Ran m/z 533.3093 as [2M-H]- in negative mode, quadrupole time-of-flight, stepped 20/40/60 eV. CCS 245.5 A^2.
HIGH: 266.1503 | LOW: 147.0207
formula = C13H21N3O3
fragments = 266.1503 C13H20N3O3-
smiles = Cn1nc(C(=O)N2CCOC(C(C)(C)C)C2)cc1O
